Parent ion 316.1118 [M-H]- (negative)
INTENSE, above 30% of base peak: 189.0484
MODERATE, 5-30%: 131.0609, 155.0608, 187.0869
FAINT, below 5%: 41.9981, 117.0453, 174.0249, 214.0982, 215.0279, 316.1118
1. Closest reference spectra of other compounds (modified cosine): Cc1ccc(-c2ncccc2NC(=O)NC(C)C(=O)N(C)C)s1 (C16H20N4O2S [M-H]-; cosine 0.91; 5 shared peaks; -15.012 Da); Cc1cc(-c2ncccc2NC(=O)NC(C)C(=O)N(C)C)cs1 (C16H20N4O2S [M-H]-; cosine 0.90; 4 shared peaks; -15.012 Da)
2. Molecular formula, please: C16H19N3O2S
3. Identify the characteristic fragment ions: 41.9981 = cyanate
4. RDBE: 9
5. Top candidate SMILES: Cc1ccc(-c2ncccc2NC(=O)N2CCCC2CO)s1
6. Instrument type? Orbitrap ID-X
7. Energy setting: merged NCE 20/30/60
